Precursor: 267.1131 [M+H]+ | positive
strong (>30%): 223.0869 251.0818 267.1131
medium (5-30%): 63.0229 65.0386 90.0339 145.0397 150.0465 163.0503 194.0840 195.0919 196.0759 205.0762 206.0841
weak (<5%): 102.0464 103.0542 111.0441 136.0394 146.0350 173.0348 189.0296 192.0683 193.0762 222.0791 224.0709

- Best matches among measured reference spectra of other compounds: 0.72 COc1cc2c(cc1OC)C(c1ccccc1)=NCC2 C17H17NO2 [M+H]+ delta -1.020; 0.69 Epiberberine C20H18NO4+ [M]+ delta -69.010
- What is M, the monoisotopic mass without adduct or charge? 266.1055
- Which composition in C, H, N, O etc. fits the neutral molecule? C16H14N2O2
- Calculate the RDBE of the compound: 11
- Best-matching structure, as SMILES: COc1cc2nc(-c3ccccc3)cnc2cc1OC
- Instrument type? Orbitrap ID-X, MSn scans merged into one pseudo-MS2
- Which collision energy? merged NCE 20/40/45/60
